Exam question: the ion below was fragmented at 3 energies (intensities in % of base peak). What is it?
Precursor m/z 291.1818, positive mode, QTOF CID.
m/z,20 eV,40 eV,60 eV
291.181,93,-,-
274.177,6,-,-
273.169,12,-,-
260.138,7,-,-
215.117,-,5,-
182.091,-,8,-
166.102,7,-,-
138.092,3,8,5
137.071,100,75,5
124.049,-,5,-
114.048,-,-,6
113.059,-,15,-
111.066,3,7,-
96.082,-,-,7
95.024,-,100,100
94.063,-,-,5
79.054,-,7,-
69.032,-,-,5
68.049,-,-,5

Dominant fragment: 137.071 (C7H9N2O+) at low energy, 95.024 (C4H3N2O+) at high energy.
1. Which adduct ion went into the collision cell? [M+H-H2O]+
2. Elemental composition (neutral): C15H24N4O3
3. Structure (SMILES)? C1CCN(C(=O)c2cn(C(C)C)cn2)CC1(O)CC(=O)NC
